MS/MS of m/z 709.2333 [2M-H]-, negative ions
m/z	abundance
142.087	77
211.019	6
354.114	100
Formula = C15H21N3O5S
Precursor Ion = C30H41N6O10S2-
Fragments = 142.087 C7H12NO2-
Rdbe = 7
Smiles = CC1CCN(C(=O)NCc2ncccc2S(C)(=O)=O)CC1C(=O)O
Instrument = Bruker timsTOF Pro 2
Collision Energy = stepped 20/40/60 eV
Ccs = 243.9
